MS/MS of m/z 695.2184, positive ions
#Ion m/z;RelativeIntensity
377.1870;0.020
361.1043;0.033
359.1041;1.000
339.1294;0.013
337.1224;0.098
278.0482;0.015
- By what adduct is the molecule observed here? [2M+Na]+
- Neutral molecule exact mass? 336.1144
- Composition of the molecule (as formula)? C16H20N2O4S
- Which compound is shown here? 2-[(5-phenyl-1,2-oxazol-3-yl)methanesulfonyl]-N-propylpropanamide
- SMILES: CCCNC(=O)C(C)S(=O)(=O)Cc1cc(-c2ccccc2)on1
- MS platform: Bruker timsTOF Pro 2
- Energy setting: 40 eV
- Collision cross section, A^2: 265.0
